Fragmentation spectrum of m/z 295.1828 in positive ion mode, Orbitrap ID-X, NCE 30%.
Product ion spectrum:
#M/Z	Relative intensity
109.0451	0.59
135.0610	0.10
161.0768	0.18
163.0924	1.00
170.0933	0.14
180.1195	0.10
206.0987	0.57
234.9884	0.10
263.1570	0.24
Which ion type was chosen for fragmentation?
[M+H]+
State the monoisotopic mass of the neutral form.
294.1744
Elemental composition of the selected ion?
C16H24FN2O2+
Annotate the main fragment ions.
206.0987 C12H13FNO+; 163.0924 C11H12F+; 109.0451 C7H6F+
Which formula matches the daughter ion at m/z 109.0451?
C7H6F+
What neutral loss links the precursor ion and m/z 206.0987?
C4H11NO
Identify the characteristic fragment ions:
109.0451 = fluorobenzyl
Which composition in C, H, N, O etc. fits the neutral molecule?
C16H23FN2O2
Note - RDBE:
6
Which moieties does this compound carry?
methoxy, urea, benzene ring, pyrrolidine, aryl fluoride
Report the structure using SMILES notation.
C1(Cc2ccc(F)cc2)CCN(C(=O)NC(C)COC)C1
